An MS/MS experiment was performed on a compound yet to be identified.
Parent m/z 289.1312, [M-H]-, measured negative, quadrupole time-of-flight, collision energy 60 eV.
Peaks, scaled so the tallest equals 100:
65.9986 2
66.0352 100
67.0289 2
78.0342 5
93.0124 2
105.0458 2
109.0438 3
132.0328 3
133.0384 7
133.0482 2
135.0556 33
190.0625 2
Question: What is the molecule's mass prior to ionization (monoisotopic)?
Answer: 290.1379
Question: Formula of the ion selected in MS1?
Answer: C14H17N4O3-
Question: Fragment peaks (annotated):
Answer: 135.0556 C7H7N2O-; 78.0342 C5H4N-; 66.0352 C4H4N-
Question: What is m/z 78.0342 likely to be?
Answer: C5H4N-
Question: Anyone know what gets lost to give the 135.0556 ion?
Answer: C7H10N2O2
Question: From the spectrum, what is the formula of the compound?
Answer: C14H18N4O3
Question: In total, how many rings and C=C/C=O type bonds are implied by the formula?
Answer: 8
Question: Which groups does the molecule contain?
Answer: amide; lactam; pyrimidine
Question: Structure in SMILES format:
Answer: CN1C(=O)CCC1CNC(=O)c1cc(=O)[nH]c(C2CC2)n1
